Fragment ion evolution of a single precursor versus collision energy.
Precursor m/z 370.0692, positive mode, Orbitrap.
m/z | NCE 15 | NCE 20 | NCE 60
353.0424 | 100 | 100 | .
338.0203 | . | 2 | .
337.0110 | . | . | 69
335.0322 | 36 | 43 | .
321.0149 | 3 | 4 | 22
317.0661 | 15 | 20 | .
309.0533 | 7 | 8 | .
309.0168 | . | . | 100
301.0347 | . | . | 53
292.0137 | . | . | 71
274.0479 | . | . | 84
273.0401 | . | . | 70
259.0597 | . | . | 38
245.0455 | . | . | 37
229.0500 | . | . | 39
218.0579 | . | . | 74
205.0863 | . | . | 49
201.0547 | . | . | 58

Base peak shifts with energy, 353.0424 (C16H14ClO7+) first, then 309.0168 (C14H10ClO6+) at the top of the ramp.
1. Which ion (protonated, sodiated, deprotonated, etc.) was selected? [M+NH4]+
2. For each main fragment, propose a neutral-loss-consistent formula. 353.0424 C16H14ClO7+; 337.0110 C15H10ClO7+; 335.0322 C16H12ClO6+; 321.0149 C15H10ClO6+; 317.0661 C16H13O7+; 309.0168 C14H10ClO6+; 301.0347 C15H9O7+; 292.0137 C14H9ClO5+
3. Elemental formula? C16H13ClO7
4. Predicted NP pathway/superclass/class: Shikimates and Phenylpropanoids; Coumarins
5. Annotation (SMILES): COC1=C(Cl)C(C)(O)c2c(oc(=O)c3c(O)cc(OC)cc23)C1=O
6. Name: (1R)-2-chloro-1,7-dihydroxy-3,9-dimethoxy-1-methylbenzo[c]chromene-4,6-dione
7. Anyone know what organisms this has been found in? Rhizopycnis vagum
